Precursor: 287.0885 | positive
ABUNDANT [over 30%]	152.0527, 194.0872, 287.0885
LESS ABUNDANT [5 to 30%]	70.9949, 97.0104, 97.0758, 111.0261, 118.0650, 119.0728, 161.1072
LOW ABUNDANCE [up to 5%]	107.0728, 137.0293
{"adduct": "[M+H-H2O]+", "neutral_mass": "304.0915", "candidate_formulas": "C12H17F5OS (-0.8 ppm), C12H20N2O3S2 (+0.8 ppm), C14H15F3O4 (-1.5 ppm), C12H18ClFN4S (-2.3 ppm), C7H15F3N6O2S (-3.8 ppm); 27 CHNOPSFCl formulas within 5 ppm", "formula": "C12H20N2O3S2", "fragments": "194.0872 C10H14N2S+; 152.0527 C8H10NS+; 97.0758 C5H9N2+", "groups": "alcohol, tertiary amine, sulfonamide, piperazine, thiophene", "smiles": "CCS(=O)(=O)N1CCN(CC(O)c2cccs2)CC1", "instrument": "Orbitrap ID-X, MSn scans merged into one pseudo-MS2", "collision_energy": "merged NCE 20/30/40/60"}
